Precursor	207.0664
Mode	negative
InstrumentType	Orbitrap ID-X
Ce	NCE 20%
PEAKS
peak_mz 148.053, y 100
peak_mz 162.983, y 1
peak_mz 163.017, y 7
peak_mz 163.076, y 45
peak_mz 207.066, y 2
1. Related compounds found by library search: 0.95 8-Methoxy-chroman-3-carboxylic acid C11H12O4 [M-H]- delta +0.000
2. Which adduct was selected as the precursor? [M-H]-
3. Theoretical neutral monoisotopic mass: 208.0736
4. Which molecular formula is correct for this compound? C11H12O4
5. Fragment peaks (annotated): 163.076 C10H11O2-, 148.053 C9H8O2-
6. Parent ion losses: CO2 (carbon dioxide) to 163.076
7. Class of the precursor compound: Benzopyrans
8. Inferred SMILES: COc1ccc2c(c1)CC(C(=O)O)CO2
